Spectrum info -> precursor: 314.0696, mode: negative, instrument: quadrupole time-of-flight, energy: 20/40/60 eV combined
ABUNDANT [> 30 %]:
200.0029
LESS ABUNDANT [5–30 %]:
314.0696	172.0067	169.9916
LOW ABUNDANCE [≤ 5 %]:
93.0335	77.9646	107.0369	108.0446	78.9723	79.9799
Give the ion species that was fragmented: [M-H]-. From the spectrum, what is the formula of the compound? C13H17NO6S. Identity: 2-[(1,3-dioxaindane-5-sulfonamido)methyl]-3-methylbutanoic acid. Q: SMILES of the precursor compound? CC(C)C(CNS(=O)(=O)c1ccc2c(c1)OCO2)C(=O)O.
